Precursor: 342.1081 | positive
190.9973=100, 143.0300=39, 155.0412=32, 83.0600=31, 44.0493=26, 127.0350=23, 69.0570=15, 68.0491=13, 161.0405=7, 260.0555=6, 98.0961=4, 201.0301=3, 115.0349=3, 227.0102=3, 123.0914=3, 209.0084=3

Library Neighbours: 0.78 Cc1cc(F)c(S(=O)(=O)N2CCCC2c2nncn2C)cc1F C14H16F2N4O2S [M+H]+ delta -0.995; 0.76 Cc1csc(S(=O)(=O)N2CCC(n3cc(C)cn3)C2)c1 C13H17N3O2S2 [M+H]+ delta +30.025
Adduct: [M+H]+
Neutral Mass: 341.1010
Formula: C15H17F2N3O2S
Precursor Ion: C15H18F2N3O2S+
Fragments: 260.0555 C11H12F2NO2S+; 190.9973 C7H5F2O2S+; 127.0350 C7H5F2+; 83.0600 C4H7N2+; 69.0570 C4H7N+; 68.0491 C4H6N+; 44.0493 C2H6N+
Smiles: Cc1cnn(C2CCN(S(=O)(=O)c3cc(F)c(C)cc3F)C2)c1
Instrument: Orbitrap ID-X
Collision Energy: 45% (normalized)
